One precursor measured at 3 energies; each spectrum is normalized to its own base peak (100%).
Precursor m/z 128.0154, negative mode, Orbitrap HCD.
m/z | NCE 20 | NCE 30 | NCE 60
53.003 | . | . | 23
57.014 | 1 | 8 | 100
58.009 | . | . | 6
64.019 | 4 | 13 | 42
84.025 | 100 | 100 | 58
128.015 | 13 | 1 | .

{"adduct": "[M-H]-", "fragments": "84.025 C4H3FN-, 64.019 C4H2N-", "formula": "C5H4FNO2", "name": "4-fluoro-1H-pyrrole-2-carboxylic acid", "smiles": "O=C(O)c1cc(F)c[nH]1"}
